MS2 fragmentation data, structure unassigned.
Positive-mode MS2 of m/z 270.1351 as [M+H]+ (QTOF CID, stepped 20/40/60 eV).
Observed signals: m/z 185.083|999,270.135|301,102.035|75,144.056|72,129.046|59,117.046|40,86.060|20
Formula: C14H15N5O
Smiles: CCC(C(N)=O)n1c(C)nnc1-c1cccc(C#N)c1
